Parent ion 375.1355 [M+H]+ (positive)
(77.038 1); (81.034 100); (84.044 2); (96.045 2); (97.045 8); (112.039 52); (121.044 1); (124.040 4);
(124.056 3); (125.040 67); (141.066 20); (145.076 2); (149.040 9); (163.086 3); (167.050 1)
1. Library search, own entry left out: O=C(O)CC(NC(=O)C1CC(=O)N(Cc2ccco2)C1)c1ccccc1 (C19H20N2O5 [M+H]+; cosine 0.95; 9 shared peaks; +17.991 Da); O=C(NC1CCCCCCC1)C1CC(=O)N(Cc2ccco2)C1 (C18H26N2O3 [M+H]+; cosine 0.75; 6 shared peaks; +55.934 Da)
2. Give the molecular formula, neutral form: C19H19FN2O5
3. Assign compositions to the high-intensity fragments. 141.066 C6H9N2O2+, 112.039 C5H6NO2+, 81.034 C5H5O+
4. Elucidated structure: O=C(O)CC(NC(=O)C1CC(=O)N(Cc2ccco2)C1)c1ccc(F)cc1
5. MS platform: Bruker timsTOF Pro 2
6. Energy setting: 40 eV
7. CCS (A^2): 190.0
